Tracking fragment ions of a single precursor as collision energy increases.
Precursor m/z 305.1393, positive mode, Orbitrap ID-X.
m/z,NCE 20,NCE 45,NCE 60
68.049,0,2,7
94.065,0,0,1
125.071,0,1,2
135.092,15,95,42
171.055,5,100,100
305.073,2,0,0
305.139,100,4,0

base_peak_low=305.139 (C18H17N4O+); base_peak_high=171.055 (C10H7N2O+)
Adduct: [M+H]+
Formula: C18H16N4O
Smiles: N(C(=O)c1cc(C)nc(C2CC2)n1)c1cccc2ncccc12
